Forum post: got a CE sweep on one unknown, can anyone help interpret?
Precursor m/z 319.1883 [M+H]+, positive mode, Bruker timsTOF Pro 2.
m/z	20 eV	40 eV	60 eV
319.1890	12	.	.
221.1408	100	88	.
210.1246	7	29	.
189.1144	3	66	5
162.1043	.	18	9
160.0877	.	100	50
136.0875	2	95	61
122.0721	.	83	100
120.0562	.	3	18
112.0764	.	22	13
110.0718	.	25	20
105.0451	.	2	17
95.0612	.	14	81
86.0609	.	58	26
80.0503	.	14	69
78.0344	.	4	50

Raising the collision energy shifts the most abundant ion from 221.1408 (C11H17N4O+) to 122.0721 (C6H8N3+).
Q: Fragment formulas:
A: 221.1408 C11H17N4O+; 210.1246 C10H16N3O2+; 189.1144 C10H13N4+; 162.1043 C9H12N3+; 160.0877 C9H10N3+; 136.0875 C7H10N3+; 122.0721 C6H8N3+; 120.0562 C6H6N3+
Q: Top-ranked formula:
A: C15H22N6O2
Q: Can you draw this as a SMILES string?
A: CCc1nc(CN2CC(OC)CC2c2nc(C3CC3)n[nH]2)no1
